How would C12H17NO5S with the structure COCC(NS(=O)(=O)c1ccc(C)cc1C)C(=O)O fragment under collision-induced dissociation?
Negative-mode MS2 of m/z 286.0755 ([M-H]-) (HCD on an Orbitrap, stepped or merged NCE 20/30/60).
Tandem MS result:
mz 63.962; abundance 0.33; ann O2S-
mz 64.970; abundance 0.06; ann HO2S-
mz 79.957; abundance 0.03; ann O3S-
mz 105.070; abundance 0.10; ann C8H9-
mz 130.066; abundance 0.04
mz 168.024; abundance 0.06; ann C8H8O2S-
mz 169.032; abundance 0.47; ann C8H9O2S-
mz 184.043; abundance 0.04; ann C8H10NO2S-
mz 210.059; abundance 1.00; ann C10H12NO2S-
mz 286.075; abundance 0.21; ann C12H16NO5S-
